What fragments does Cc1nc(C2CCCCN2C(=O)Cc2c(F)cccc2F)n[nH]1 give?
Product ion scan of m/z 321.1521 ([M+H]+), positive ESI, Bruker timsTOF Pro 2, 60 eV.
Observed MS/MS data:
strong (>30%): 84.056 [C3H6N3+] 84.081 [C5H10N+] 127.036 [C7H5F2+]
medium (5-30%): 101.020 122.072 134.072 150.104
weak (<5%): 96.056 [C4H6N3+] 107.030 135.079 148.088
CCS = 171.1
